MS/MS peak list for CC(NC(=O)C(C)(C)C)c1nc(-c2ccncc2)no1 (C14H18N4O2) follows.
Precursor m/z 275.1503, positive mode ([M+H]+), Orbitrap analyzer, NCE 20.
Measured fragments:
mz 275.150 intensity 100 (C14H19N4O2+)
mz 105.044 intensity 4
mz 87.055 intensity 4
mz 57.070 intensity 11 (C4H9+)
